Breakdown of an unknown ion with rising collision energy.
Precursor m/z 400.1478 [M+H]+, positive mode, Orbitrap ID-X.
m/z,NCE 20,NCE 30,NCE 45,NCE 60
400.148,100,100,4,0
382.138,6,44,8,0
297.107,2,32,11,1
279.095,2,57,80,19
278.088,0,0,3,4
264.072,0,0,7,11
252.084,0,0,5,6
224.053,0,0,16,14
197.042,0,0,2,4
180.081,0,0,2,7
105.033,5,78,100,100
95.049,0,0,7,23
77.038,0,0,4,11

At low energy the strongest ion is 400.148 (C24H22N3OS+), but at high energy 105.033 (C7H5O+) outgrows it.
Question: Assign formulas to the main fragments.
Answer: 382.138 C24H20N3S+, 279.095 C17H15N2S+, 264.072 C16H12N2S+, 105.033 C7H5O+, 77.038 C6H5+
Question: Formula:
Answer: C24H21N3OS
Question: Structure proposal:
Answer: CCc1nc(-c2cccc(C)c2)c(-c2ccnc(NC(=O)c3ccccc3)c2)s1
